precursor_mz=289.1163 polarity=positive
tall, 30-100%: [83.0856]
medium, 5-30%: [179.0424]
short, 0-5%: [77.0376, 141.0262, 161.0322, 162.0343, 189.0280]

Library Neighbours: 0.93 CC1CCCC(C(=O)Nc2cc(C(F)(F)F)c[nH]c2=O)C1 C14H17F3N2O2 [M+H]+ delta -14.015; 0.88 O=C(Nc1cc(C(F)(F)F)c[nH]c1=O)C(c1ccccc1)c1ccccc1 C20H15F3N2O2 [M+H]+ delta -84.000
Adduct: [M+H]+
Neutral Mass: 288.1086
Formula: C13H15F3N2O2
Fragments: 179.0424 C6H6F3N2O+, 141.0262 C6H3F2N2+, 83.0856 C6H11+
Smiles: O=C(Nc1cc(C(F)(F)F)c[nH]c1=O)C1CCCCC1
Name: N-[2-oxo-5-(trifluoromethyl)-1,2-dihydropyridin-3-yl]cyclohexanecarboxamide
Instrument: Bruker timsTOF Pro 2
Collision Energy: 40 eV
Ccs: 164.8
